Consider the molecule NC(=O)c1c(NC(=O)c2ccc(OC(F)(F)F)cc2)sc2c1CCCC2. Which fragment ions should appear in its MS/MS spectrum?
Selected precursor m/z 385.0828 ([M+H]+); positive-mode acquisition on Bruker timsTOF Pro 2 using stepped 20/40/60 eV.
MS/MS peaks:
m=95.030 h=21; m=161.021 h=12; m=179.063 h=5; m=180.047 h=5; m=189.017 h=100; m=368.058 h=59; m=370.052 h=3; m=385.083 h=11
Collision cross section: 186.1
